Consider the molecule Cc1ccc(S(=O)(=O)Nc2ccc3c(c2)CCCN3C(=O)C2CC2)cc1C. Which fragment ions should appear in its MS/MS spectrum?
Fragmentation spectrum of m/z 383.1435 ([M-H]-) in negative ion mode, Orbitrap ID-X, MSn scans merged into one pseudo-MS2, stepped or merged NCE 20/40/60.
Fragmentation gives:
Mass       rel_int %  assignment
169.032    100        C8H9O2S-
63.962     99         O2S-
383.143    88         C21H23N2O3S-
105.071    34         C8H9-
313.101    27         C17H17N2O2S-
215.119    25         C13H15N2O-
315.117    12         C17H19N2O2S-
314.109    10         C17H18N2O2S-
145.077    7          C9H9N2-
249.140    7
144.069    7          C9H8N2-
355.111    5          C19H19N2O3S-
